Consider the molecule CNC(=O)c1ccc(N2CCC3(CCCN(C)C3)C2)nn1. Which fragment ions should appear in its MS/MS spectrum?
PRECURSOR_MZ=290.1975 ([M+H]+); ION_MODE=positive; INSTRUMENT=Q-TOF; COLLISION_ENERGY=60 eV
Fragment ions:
high [over 30%]: 165.078 [C7H9N4O+] / 110.097 [C7H12N+] / 79.030 [C4H3N2+] / 96.082 [C6H10N+] / 124.113 [C8H14N+] / 94.066 [C6H8N+] / 77.040 [C6H5+] / 91.055 [C7H7+]
